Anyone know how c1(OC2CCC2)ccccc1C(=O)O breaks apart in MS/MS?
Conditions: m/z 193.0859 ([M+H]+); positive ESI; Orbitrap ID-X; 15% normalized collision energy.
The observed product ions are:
55.0540(100) C4H7+
121.0282(17) C7H5O2+
139.0388(12) C7H7O3+
147.0803(7) C10H11O+
151.0389(6) C8H7O3+
175.0754(11) C11H11O2+
